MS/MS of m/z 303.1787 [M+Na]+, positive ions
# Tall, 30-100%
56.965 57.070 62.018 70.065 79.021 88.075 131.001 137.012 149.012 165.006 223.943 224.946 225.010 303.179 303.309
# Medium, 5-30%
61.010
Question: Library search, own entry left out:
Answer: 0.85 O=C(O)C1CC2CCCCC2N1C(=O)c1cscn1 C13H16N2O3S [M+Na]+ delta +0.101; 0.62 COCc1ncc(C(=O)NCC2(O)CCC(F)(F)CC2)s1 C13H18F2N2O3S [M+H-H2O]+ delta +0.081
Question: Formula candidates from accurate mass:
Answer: C9H25ClN8 (+1.5 ppm), C14H24N4O2 (-1.6 ppm), C13H28O6 (+3.2 ppm)
Question: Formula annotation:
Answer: C14H24N4O2
Question: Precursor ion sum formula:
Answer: C14H24N4NaO2+
Question: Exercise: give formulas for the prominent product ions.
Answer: 88.075 C4H10NO+, 70.065 C4H8N+, 57.070 C4H9+
Question: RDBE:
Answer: 5
Question: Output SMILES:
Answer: C(C)(NC(=O)Nc1ccn(C(C)C)n1)C1CCCCO1
Question: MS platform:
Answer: Orbitrap ID-X, MSn scans merged into one pseudo-MS2
Question: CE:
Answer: merged NCE 20/40/45/60
